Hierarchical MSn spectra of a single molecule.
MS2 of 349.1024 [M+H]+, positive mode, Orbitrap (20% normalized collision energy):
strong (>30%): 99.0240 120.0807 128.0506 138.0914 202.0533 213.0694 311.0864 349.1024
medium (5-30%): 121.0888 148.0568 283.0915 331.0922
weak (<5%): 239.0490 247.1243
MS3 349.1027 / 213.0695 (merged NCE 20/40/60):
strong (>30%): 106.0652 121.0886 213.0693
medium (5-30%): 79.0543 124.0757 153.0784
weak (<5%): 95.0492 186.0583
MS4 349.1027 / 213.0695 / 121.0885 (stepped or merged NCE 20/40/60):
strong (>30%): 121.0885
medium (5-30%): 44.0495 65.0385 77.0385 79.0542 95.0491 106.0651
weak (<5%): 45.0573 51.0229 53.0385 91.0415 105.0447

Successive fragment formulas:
C14H19F2N2O4S+, minus C5H6F2O2 gives C9H13N2O2S+, minus CH2NO2S gives C8H11N+
Question: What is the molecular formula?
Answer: C14H18F2N2O4S
Question: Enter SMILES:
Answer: N(C)(C)c1cccc(S(=O)(=O)N2CCC(F)(F)C(C(=O)O)C2)c1
